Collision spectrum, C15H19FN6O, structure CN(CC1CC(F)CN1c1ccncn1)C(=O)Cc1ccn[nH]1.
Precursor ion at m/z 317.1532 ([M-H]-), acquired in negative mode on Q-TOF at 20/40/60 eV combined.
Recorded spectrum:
#1 (317.1530 4) [C15H18FN6O-]
#2 (297.1475 28) [C15H17N6O-]
#3 (202.0982 8) [C11H12N3O-]
#4 (138.0669 100) [C6H8N3O-]
#5 (107.0254 41) [C5H3N2O-]
#6 (94.0409 43) [C4H4N3-]
#7 (81.0463 39) [C4H5N2-]
#8 (79.0303 6) [C4H3N2-]
Collision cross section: 180.0
